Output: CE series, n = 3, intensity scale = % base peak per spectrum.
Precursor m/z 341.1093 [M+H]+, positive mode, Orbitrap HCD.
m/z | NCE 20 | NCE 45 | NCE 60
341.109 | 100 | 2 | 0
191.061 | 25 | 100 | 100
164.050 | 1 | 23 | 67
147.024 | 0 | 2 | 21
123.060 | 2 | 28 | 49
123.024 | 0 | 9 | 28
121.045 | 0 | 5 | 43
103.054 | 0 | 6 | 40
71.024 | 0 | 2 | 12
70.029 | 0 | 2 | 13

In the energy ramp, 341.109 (C19H15F2N2O2+) starts as the base peak and 191.061 (C10H8FN2O+) ends as it.
Best-fit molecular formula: C19H14F2N2O2
Identify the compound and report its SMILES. CC(C(=O)c1ccc(F)cc1)n1cnc(-c2ccc(F)cc2)cc1=O
